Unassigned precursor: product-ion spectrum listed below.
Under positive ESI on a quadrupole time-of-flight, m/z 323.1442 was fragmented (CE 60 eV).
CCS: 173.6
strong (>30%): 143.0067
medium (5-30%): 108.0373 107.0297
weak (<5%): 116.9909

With [M+H]+ as the ion type, we get M = 323.1442 - 1.0073 = 322.1369.
For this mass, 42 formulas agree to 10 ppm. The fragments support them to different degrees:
C12H21F2N4O2P -0.3 ppm, 100%
C13H21ClF2N4O -0.8 ppm, 90%
C16H20ClFN4 +2.7 ppm, 100%
C14H24FO5P +7.4 ppm, 90%
C13H24ClFN4S -7.8 ppm, 90%
Tie-break: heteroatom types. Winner C16H20ClFN4 (+2.7 ppm, RDBE 8); runner-up C12H21F2N4O2P needs more element kinds.
Top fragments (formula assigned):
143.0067 C7H5ClF+, loss of C9H16N4
108.0373 C7H5F+, loss of C9H16ClN4
107.0297 C7H4F+, loss of C9H17ClN4
Rough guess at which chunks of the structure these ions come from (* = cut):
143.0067 *Cc1ccc(Cl)cc1F
108.0373 *Cc1ccc(*)cc1F
107.0297 *Cc1ccc(*)cc1F
This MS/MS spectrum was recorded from n1ncn(CC)c1C1CCN(Cc2ccc(Cl)cc2F)CC1, which has the formula C16H20ClFN4.
